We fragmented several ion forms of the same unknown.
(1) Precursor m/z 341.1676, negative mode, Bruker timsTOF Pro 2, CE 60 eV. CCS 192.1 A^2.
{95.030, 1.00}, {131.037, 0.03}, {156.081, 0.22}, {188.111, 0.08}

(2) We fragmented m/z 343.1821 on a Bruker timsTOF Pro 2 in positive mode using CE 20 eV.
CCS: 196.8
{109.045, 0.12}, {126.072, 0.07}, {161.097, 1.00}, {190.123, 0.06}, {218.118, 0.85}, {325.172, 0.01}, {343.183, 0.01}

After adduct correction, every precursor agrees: 342.1749 from 341.1676 as [M-H]-, 342.1748 from 343.1821 as [M+H]+.
Provide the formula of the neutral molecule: C20H23FN2O2
What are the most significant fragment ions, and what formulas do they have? from the [M-H]- precursor, 156.081 C11H10N-, 95.030 C6H4F-
In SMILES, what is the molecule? CC(C)(C)c1ccc(C(=O)NCC(=O)NCc2ccc(F)cc2)cc1
What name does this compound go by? 2-[(4-tert-butylphenyl)formamido]-N-[(4-fluorophenyl)methyl]acetamide
